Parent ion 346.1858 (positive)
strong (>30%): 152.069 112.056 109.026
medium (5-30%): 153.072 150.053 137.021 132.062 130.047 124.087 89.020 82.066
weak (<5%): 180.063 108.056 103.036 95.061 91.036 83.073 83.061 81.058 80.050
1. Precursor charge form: [M+H]+
2. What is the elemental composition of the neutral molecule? C15H22F3N5O
3. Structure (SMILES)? C1C(C(=O)N2CCN(c3cnn(C)c3)CC2)C(C(F)(F)F)CN1C
4. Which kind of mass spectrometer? Bruker timsTOF Pro 2
5. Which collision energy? 60 eV
6. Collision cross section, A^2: 181.3
